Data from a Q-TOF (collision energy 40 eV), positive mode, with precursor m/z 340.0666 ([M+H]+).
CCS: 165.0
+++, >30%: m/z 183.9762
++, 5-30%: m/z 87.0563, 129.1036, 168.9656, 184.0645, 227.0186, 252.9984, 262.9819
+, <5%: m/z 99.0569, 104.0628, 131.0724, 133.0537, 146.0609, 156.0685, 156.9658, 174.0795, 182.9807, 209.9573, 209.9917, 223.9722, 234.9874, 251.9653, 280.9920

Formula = C14H18BrN3O2
Smiles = C1CN(C(=O)NC(C)C)C(c2ccccc2Br)C(=O)N1
